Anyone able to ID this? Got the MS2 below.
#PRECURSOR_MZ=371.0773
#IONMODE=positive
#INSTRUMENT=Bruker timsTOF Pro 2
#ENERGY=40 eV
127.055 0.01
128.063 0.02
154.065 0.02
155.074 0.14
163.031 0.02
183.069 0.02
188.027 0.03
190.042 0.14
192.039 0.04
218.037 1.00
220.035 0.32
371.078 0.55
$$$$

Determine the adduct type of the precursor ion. [M+H]+
Which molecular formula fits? C17H14ClF3N2O2
SMILES: O=C(c1cncc(-c2ccc(Cl)cc2)c1)N1CCC(O)(C(F)(F)F)C1
Name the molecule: 1-[5-(4-chlorophenyl)pyridine-3-carbonyl]-3-(trifluoromethyl)pyrrolidin-3-ol
